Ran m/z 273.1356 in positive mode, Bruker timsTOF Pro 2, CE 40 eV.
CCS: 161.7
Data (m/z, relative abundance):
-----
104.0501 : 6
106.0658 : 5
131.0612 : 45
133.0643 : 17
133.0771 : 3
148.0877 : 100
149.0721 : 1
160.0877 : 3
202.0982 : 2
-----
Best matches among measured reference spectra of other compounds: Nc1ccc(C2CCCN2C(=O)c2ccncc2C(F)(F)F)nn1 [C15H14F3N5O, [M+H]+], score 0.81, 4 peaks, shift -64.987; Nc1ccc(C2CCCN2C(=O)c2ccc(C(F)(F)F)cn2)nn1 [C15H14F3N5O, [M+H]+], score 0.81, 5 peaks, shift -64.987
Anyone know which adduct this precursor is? [M+H]+
Formulas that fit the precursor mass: C13H21ClN2O2 (-3.1 ppm), C14H16N4O2 (+3.7 ppm), C9H16F4N4O (+8.5 ppm), C13H20O6 (+8.6 ppm), C11H20N4O2S (-8.7 ppm); 20 CHNOPSFCl formulas within 10 ppm
Top-ranked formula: C14H16N4O2
Precursor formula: C14H17N4O2+
Degree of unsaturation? 9
Annotation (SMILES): CCc1cccnc1-c1noc(C2CN(C(C)=O)C2)n1
